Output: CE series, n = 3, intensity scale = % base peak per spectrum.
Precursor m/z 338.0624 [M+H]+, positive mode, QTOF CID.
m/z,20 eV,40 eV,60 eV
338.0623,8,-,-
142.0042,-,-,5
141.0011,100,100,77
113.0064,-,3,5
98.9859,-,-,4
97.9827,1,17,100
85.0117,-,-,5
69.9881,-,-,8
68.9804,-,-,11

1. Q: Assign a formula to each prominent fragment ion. 141.0011 C6H5O2S+; 68.9804 C3HS+
2. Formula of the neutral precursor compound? C16H16ClNO3S
3. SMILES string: COc1csc(C(=O)N2CCCc3c(Cl)ccc(OC)c32)c1
